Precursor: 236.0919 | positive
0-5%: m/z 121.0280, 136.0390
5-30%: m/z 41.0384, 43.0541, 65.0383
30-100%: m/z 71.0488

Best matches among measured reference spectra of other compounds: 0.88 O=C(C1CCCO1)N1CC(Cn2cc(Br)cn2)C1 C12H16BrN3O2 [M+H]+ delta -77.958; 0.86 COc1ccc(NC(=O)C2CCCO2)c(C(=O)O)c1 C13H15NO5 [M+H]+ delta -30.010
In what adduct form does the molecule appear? [M+H]+
Which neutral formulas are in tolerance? C12H13NO4 (+0.7 ppm), C10H15F2NOS (+1.6 ppm), C7H14ClN5O2 (+4.3 ppm); 5 CHNOPSFCl formulas within 5 ppm
Assigned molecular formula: C12H13NO4
Structure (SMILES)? O=C(O)c1cccc(NC(=O)C2CCCO2)c1
Instrument: Orbitrap ID-X
Which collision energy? NCE 60%
